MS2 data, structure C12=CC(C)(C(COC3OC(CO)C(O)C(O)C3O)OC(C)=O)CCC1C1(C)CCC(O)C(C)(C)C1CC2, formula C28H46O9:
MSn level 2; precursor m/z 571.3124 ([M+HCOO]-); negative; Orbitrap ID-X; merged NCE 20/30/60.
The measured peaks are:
m/z,RelativeIntensity
44.998,1.000
59.014,0.068
71.014,0.099
101.024,0.139
113.024,0.074
161.045,0.141
571.311,0.162
